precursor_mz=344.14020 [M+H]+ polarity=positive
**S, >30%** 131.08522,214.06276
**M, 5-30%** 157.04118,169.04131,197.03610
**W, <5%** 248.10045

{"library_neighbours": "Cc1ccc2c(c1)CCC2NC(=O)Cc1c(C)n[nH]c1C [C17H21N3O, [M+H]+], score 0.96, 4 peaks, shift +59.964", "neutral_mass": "343.1339", "candidate_formulas": "C16H20F3N3S (-0.2 ppm), C12H26ClN3O4S (-1.0 ppm), C20H22ClNO2 (-2.9 ppm), C13H21N5O4S (+4.4 ppm); 32 CHNOPSFCl formulas within 5 ppm", "formula": "C20H22ClNO2", "rdbe": "10", "smiles": "Cc1cc(OCC(=O)NC2CCCc3ccccc32)cc(C)c1Cl", "instrument": "Orbitrap ID-X", "collision_energy": "NCE 20"}
